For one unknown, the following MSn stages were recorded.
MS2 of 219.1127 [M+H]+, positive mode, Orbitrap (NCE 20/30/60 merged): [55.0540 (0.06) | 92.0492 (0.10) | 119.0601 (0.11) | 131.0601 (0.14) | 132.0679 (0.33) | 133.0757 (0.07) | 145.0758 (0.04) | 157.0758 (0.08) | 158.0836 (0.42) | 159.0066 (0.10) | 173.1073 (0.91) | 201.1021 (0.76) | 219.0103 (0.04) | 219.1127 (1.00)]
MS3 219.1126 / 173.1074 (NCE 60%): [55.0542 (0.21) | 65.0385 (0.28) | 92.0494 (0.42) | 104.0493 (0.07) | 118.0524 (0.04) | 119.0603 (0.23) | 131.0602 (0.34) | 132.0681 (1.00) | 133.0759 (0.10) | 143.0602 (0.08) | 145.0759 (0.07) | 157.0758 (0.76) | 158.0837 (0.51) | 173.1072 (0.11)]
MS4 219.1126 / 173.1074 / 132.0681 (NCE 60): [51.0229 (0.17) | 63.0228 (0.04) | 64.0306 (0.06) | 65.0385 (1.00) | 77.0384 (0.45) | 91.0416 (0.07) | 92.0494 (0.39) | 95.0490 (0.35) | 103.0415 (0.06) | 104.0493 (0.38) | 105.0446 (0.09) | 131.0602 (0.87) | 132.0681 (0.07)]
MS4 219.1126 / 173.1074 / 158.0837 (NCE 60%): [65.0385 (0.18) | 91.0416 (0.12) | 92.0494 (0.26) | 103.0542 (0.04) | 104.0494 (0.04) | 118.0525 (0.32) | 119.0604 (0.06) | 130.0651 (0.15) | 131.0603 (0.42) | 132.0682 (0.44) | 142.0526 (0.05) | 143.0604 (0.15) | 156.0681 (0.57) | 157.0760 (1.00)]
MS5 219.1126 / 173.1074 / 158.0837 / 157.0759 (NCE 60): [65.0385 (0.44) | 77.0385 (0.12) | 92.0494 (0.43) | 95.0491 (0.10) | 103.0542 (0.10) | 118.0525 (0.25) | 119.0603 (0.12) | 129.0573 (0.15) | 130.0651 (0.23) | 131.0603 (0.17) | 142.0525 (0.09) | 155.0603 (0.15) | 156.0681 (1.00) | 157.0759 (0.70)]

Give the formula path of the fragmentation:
C12H15N2O2+, minus CH2O2 gives C11H13N2+, minus C3H5 gives C8H8N2+
C12H15N2O2+, minus CH2O2 gives C11H13N2+, minus CH3 gives C10H10N2+, minus H gives C10H9N2+
1. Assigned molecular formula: C12H14N2O2
2. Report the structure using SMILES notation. CC(C)(Cc1nc2ccccc2[nH]1)C(=O)O
